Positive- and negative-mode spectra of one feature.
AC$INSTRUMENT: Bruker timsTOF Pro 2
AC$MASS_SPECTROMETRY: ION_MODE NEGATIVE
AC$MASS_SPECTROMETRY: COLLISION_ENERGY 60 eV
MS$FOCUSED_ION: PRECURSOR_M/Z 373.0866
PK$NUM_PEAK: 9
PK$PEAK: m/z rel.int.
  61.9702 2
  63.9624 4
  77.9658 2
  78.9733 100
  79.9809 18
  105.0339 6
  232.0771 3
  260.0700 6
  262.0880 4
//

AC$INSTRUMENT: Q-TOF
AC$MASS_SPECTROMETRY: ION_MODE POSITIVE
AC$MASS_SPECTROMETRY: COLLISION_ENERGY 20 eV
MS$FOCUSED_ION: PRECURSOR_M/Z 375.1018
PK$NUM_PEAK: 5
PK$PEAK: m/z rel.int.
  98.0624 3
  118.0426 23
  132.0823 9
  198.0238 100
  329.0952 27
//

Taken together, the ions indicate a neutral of 374.0939 from 373.0866 as [M-H]-; 374.0945 from 375.1018 as [M+H]+.
Formula	C18H18N2O5S
Fragments	from the [M+H]+ precursor, 329.0952 C17H17N2O3S+; 198.0238 C8H8NO3S+; 132.0823 C9H10N+; 118.0426 C8H6O+
Smiles	C1(C(=O)O)Cc2ccccc2CN1C(=O)c1cccc(CS(N)(=O)=O)c1
